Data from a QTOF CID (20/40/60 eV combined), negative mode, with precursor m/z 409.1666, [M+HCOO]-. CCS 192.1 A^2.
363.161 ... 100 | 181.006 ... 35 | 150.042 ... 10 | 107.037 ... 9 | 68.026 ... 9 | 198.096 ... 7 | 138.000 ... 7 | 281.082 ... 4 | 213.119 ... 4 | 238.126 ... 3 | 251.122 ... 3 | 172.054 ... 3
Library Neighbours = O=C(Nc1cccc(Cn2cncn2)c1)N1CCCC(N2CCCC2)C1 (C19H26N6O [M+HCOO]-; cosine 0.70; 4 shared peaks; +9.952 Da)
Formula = C16H24N6O2S
Fragments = 363.161 C16H23N6O2S-, 198.096 C10H16NOS-, 181.006 C7H5N2O2S-, 172.054 C6H10N3OS-, 150.042 C5H4N5O-, 138.000 C6H4NOS-, 68.026 C2H2N3-
Groups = amide; thioether
Smiles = CC(C)C(Sc1nnc(Cn2cncn2)o1)C(=O)NC1CCCCC1
